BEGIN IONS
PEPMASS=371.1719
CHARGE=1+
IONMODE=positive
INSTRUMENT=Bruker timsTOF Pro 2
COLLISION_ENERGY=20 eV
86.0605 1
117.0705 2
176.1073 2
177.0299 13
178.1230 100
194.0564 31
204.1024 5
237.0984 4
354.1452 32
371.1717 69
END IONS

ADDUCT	[M+H]+
NEUTRAL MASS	370.1641
FORMULA	C19H22N4O4
FRAGMENTS	354.1452 C19H20N3O4+, 237.0984 C10H13N4O3+, 204.1024 C12H14NO2+, 194.0564 C8H8N3O3+, 178.1230 C11H16NO+, 177.0299 C8H5N2O3+
GROUPS	amide; methoxy; urea; benzene ring; pyridine; morpholine
SMILES	COc1ncc(NC(=O)N2CCOCC2Cc2ccccc2)cc1C(N)=O
